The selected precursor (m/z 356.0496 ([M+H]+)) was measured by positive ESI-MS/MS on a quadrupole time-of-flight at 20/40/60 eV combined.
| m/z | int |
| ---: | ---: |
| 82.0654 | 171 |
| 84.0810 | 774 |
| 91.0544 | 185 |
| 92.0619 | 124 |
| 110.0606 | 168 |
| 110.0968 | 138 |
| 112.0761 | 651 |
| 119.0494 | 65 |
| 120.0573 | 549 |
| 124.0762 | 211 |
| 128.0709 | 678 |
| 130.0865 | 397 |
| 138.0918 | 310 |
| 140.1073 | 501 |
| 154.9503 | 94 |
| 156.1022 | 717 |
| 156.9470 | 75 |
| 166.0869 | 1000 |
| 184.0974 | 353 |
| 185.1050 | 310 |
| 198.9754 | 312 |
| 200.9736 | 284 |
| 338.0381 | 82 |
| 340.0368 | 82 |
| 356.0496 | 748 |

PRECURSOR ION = C15H19BrNO4+
DIAGNOSTIC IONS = 84.0810 = tetrahydropyridinium (piperidine type)
FORMULA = C15H18BrNO4
GROUPS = carboxylic acid, amide, benzene ring, piperidine, aryl bromide
SMILES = CC(Oc1ccccc1Br)C(=O)N1CCCC(C(=O)O)C1
